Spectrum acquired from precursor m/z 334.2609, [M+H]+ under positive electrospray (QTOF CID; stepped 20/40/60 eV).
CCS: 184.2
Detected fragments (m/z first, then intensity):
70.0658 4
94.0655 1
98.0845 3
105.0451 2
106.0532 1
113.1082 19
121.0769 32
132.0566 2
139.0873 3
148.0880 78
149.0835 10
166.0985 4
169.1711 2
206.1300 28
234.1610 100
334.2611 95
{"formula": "C18H31N5O", "groups": "amide, tertiary amine, pyridine, piperazine", "smiles": "c1(N(C)C)ccnc(C(=O)NC(C)(C)CCN2CCN(C)CC2)c1"}
